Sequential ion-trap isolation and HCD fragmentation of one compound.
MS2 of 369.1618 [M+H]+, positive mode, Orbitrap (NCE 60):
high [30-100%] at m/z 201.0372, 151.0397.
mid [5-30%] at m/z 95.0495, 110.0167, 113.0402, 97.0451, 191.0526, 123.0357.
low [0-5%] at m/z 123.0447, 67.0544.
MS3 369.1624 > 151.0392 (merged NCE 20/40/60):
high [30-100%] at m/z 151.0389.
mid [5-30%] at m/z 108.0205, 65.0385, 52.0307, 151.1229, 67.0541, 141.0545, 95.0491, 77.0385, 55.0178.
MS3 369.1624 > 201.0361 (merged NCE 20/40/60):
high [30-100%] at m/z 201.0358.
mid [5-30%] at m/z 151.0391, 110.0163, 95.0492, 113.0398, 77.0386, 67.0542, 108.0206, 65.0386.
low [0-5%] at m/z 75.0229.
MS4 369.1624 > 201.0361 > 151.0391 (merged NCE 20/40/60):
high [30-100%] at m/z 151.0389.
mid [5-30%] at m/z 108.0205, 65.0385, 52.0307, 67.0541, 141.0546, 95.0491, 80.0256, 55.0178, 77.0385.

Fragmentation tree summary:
C18H23F2N2O4+ -(C10H16F2N2O)-> C8H7O3+
C18H23F2N2O4+ -(C9H16N2O)-> C9H7F2O3+ -(CF2)-> C8H7O3+
FORMULA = C18H22F2N2O4
SMILES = COc1ccc(C(=O)N2CCC(NC(=O)C3CC3)CC2)cc1OC(F)F
